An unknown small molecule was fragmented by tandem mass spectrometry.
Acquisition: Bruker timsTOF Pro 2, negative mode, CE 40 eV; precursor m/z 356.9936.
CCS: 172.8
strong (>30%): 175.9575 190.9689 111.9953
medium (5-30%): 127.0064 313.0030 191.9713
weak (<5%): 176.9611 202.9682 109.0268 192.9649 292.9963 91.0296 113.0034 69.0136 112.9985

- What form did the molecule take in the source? [M-H]-
- Give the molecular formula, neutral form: C11H10ClF3N2O4S
- Identify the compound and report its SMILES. O=C(O)C1CN(S(=O)(=O)c2cncc(Cl)c2)CC1C(F)(F)F
